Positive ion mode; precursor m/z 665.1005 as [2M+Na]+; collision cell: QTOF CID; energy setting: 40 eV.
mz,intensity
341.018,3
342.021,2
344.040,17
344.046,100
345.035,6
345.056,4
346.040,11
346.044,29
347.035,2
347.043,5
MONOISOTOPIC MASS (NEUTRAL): 321.0568
Which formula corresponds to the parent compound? C16H13ClFNO3
